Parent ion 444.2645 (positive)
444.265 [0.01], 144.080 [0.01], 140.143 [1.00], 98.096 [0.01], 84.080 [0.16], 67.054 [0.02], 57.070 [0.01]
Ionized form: [M+H]+. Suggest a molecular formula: C28H33N3O2. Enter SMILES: CCCCN1C(=O)c2ccccc2C(C(=O)NCCc2c[nH]c3ccccc23)C12CCCC2. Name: EiM08-30567. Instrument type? Orbitrap ID-X. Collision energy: stepped or merged NCE 15/20/60.
